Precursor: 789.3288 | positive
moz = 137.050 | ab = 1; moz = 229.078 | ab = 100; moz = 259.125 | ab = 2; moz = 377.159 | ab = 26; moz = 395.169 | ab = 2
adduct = [2M+H]+
formula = C22H20F2N4O
precursor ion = C44H41F4N8O2+
smiles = O=C(Nc1c(F)cccc1NC1CC1)c1nn(-c2ccccc2F)c2c1CCC2
instrument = Bruker timsTOF Pro 2
collision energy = 60 eV
ccs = 266.2
